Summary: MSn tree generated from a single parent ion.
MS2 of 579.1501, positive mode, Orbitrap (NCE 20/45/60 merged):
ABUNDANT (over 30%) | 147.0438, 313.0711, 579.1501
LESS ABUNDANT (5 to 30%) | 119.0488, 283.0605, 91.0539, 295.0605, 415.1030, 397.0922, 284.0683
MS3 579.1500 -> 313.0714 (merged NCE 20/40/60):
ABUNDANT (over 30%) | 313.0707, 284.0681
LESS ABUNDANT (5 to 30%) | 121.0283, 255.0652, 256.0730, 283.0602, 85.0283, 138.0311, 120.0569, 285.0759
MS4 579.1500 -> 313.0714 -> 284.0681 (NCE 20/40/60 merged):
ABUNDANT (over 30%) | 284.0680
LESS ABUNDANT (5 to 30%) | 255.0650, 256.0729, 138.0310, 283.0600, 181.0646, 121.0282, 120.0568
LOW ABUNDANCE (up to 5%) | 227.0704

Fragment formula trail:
C30H27O12+ -(C13H14O6)-> C17H13O6+ -(CHO)-> C16H12O5+
ADDUCT: [M+H]+
FORMULA: C30H26O12
CLASS: Phenylpropanoids and polyketides > Flavonoids
NP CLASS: Shikimates and Phenylpropanoids; Flavonoids
SMILES: C(=Cc1ccc(O)cc1)C(=O)OC1C(c2c(O)cc(O)c3c(=O)cc(-c4ccc(O)cc4)oc23)OC(CO)C(O)C1O
NAME: Vitexin 2''-O-p-coumarate
